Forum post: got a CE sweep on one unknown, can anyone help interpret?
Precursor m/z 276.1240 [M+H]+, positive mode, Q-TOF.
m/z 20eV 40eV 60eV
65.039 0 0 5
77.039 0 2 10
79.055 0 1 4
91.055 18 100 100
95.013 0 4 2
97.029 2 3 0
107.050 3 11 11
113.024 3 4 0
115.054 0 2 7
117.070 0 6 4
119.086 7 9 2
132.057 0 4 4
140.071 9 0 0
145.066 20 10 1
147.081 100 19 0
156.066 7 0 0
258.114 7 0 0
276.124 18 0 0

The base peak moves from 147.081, C10H11O+, at the lowest energy to 91.055, C7H7+, at the highest.
Give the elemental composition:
C15H17NO4
2D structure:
CC(NC(=O)C1(C(=O)O)CC1)C1COc2ccccc21
